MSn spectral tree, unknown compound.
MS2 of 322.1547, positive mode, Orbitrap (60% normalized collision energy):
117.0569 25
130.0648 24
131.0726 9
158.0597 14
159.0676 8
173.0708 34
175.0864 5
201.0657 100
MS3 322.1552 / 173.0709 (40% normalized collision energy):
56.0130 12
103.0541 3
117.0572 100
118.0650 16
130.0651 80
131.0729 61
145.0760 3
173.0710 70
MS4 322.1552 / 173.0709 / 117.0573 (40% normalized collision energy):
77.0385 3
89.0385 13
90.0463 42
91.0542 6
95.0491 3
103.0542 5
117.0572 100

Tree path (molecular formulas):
C19H20N3O2+, minus C9H11NO gives C10H9N2O+, minus C2H2NO gives C8H7N+
- Which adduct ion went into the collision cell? [M+H]+
- Assigned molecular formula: C19H19N3O2
- SMILES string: O=C(NCCc1ccccc1)NCc1ccc(-c2ccco2)nc1
